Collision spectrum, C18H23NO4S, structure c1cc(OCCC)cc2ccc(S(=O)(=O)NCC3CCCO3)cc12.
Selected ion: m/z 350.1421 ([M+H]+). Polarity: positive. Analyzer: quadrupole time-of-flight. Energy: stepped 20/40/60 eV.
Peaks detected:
84.0807:41 115.0547:44 131.0495:22 143.0497:100 159.0445:28 185.0968:78 201.0916:18 249.0584:40 350.1411:10
